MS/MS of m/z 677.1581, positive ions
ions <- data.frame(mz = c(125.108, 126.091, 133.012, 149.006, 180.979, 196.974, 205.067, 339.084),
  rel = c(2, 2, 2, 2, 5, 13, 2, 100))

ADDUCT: [2M+H]+
NEUTRAL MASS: 338.0759
FORMULA: C15H18N2O3S2
FRAGMENTS: 196.974 C8H5O2S2+, 180.979 C8H5OS2+
SMILES: c12ccccc1c(S(=O)(=O)NCC1CCN(C)C(=O)C1)cs2
INSTRUMENT: Bruker timsTOF Pro 2
COLLISION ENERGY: stepped 20/40/60 eV
CCS: 245.4
